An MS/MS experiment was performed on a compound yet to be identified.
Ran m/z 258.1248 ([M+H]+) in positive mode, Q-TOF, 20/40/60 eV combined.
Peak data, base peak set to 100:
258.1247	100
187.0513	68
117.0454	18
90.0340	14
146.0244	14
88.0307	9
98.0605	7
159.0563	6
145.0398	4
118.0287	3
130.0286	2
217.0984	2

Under [M+H]+, neutral M equals 258.1248 - 1.0073 = 257.1175 Da.
For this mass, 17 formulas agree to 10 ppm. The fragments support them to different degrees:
C7H15N9S +1.6 ppm, 75%
C6H17ClFN7O +3.1 ppm, 61%
C14H15N3O2 +4.3 ppm, 96%
Selected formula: C14H15N3O2 (error +4.3 ppm, RDBE 9).
Main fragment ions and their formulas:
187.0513 C10H7N2O2+, loss of pyrrolidine (C4H9N)
159.0563 C9H7N2O+, loss of C5H9NO
145.0398 C8H5N2O+, loss of C6H11NO
118.0287 C7H4NO+, loss of C7H12N2O
117.0454 C7H5N2+, loss of C7H11NO2
98.0605 C5H8NO+, loss of C9H8N2O
90.0340 C6H4N+, loss of C8H12N2O2
88.0307 C7H4+, loss of C7H12N3O2
Structural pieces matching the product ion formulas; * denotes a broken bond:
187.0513 *C(=O)c1ccc(-c2noc(C)n2)cc1
159.0563 *c1ccc(-c2noc(C)n2)cc1
145.0398 *c1ccc(-c2noc(*)n2)cc1
98.0605 *C(=O)N1CCCC1
Everything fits Cc1nc(-c2ccc(C(=O)N3CCCC3)cc2)no1, a C14H15N3O2 molecule.
